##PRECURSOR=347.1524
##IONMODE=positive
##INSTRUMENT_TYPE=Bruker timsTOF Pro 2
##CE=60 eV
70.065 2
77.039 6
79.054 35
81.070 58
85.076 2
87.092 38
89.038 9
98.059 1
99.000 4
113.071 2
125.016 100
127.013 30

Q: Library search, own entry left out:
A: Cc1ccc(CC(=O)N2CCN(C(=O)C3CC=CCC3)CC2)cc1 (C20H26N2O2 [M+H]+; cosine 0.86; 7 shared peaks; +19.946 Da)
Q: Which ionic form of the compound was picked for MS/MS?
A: [M+H]+
Q: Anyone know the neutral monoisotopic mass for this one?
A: 346.1448
Q: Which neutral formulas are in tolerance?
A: C19H23ClN2O2 (+0.9 ppm), C10H22N10S2 (-5.5 ppm), C14H25F3O4S (+7.4 ppm), C20H26OS2 (+7.6 ppm), C10H24FN4O6P (+9.7 ppm); 69 CHNOPSFCl formulas within 10 ppm
Q: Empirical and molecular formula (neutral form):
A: C19H23ClN2O2
Q: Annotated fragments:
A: 125.016 C7H6Cl+; 87.092 C4H11N2+; 81.070 C6H9+
Q: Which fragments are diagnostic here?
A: 125.016 = chlorobenzyl, 77.039 = phenyl
Q: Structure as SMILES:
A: O=C(Cc1ccc(Cl)cc1)N1CCN(C(=O)C2CC=CCC2)CC1
